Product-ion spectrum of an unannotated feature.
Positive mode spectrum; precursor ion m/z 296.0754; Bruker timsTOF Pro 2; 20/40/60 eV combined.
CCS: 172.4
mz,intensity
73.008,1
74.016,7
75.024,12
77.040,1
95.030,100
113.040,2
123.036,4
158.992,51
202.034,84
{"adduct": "[M+H]+", "formula": "C14H14FNO3S", "smiles": "O=S(=O)(NCCOc1ccccc1)c1cccc(F)c1"}
